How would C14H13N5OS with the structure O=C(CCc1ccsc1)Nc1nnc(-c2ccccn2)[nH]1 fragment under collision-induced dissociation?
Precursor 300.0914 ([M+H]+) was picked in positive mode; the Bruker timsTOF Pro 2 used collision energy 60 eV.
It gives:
(162.0781,534) (C7H8N5+)
(145.0503,27) (C7H5N4+)
(121.0110,43) (C7H5S+)
(120.0556,55)
(111.0266,160) (C6H7S+)
(107.0608,951)
(105.0452,472)
(97.0110,999) (C5H5S+)
(80.0498,370) (C5H6N+)
(78.0342,275) (C5H4N+)
(77.0388,74)
(67.0546,28)
CCS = 169.4
